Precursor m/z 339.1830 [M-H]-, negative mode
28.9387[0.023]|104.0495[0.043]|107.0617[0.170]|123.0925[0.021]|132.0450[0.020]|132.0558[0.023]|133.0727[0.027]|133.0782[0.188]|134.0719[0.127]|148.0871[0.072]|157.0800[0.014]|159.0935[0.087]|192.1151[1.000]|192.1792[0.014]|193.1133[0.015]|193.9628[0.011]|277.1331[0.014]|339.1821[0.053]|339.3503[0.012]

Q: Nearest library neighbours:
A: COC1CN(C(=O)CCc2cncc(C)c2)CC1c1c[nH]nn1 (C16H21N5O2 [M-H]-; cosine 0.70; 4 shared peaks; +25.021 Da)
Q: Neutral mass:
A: 340.1899
Q: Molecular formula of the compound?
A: C19H24N4O2
Q: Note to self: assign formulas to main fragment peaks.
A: 192.1151 C10H14N3O-, 159.0935 C10H11N2-, 134.0719 C7H8N3-, 133.0782 C8H9N2-, 107.0617 C6H7N2-
Q: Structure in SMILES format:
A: O=C(CN1CCc2nc[nH]c2C12CCOCC2)NCc1ccccc1
Q: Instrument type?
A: Bruker timsTOF Pro 2
Q: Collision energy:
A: 40 eV
Q: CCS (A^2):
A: 197.6
